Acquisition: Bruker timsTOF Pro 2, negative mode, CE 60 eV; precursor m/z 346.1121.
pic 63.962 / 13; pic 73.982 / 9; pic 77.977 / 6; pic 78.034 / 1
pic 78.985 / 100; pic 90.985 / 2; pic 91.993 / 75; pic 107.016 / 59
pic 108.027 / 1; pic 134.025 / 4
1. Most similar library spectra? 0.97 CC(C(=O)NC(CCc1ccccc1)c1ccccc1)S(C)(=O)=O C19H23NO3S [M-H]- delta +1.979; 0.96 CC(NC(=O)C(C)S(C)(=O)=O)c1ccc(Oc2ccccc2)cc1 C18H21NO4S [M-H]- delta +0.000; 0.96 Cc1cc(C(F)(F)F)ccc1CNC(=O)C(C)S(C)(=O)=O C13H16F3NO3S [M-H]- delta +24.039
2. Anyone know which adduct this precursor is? [M-H]-
3. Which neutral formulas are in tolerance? C18H21NO4S (+0.7 ppm), C12H27Cl2N3O2S (-2.1 ppm), C9H22ClN5O7 (-4.0 ppm), C9H20F3N7S2 (+5.8 ppm), C11H26NO7PS (+7.5 ppm); 69 CHNOPSFCl formulas within 10 ppm
4. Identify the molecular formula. C18H21NO4S
5. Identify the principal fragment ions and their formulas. 107.016 C3H7O2S-, 91.993 C2H4O2S-, 78.985 CH3O2S-
6. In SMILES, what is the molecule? Cc1cc(C)cc(Oc2ccc(NC(=O)C(C)S(C)(=O)=O)cc2)c1
